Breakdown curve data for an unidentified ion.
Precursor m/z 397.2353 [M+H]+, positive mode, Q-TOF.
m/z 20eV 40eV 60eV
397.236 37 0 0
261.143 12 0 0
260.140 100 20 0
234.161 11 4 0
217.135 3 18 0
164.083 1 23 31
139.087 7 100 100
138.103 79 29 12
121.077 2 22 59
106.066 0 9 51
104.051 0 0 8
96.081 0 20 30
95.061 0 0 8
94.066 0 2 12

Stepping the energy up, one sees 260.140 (C14H18N3O2+) lose its lead to 139.087 (C7H11N2O+).
Question: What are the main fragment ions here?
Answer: 260.140 C14H18N3O2+; 234.161 C13H20N3O+; 217.135 C13H17N2O+; 164.083 C8H10N3O+; 139.087 C7H11N2O+; 138.103 C7H12N3+; 121.077 C7H9N2+; 106.066 C7H8N+
Question: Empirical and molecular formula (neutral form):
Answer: C21H28N6O2
Question: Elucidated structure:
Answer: O=C(CN1CCC(NC(=O)NC2CCc3[nH]cnc3C2)CC1)Nc1ccccc1
